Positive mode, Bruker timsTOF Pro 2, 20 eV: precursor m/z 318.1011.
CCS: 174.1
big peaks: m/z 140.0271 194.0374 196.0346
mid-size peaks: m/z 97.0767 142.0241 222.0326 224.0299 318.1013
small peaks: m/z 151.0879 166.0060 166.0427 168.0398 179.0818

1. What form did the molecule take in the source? [M+H-CH3OH]+
2. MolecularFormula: C17H20ClN3O3
3. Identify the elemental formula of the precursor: C16H17ClN3O2+
4. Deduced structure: O(C)C(C)(CC)c1noc(C2CC(=O)N(c3ccccc3Cl)C2)n1
